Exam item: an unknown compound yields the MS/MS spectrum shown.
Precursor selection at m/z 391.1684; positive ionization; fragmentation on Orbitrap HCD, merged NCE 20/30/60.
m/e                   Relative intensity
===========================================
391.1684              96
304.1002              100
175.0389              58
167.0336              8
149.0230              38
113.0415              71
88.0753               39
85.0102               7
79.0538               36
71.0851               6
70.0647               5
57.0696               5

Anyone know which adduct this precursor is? [M+H]+. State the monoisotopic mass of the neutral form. 390.1613. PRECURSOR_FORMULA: C20H27N2O4S+. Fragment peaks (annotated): 304.1002 C16H18NO3S+, 175.0389 C10H7O3+, 113.0415 C6H9S+, 88.0753 C4H10NO+, 85.0102 C4H5S+, 70.0647 C4H8N+, 57.0696 C4H9+. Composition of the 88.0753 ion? C4H10NO+. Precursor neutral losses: C4H9NO (morpholine) to 304.1002. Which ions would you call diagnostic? 57.0696 = butyl cation. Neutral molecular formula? C20H26N2O4S. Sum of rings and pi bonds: 9. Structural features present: amide, methoxy, tertiary amine, thioether, benzene ring, morpholine, furan. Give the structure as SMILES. COc1cccc2cc(C(=O)NCC3(N4CCOCC4)CCSCC3)oc12.
